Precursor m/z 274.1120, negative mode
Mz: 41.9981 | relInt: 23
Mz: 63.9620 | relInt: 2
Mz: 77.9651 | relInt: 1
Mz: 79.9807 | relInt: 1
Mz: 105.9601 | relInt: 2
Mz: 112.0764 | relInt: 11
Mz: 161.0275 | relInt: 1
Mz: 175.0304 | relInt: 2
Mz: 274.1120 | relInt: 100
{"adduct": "[M-H]-", "candidate_formulas": "C12H21NO4S (+0.5 ppm), C12H19ClFN3O (-2.9 ppm), C13H14FN5O (+3.8 ppm), C13H17N5S (-4.3 ppm), C7H16F3N5O3 (-4.5 ppm); 9 CHNOPSFCl formulas within 5 ppm", "formula": "C12H21NO4S", "smiles": "O=C(NS(=O)(=O)CC1CCCCO1)C1CCCC1", "instrument": "Orbitrap ID-X", "collision_energy": "NCE 20/45/60 merged"}
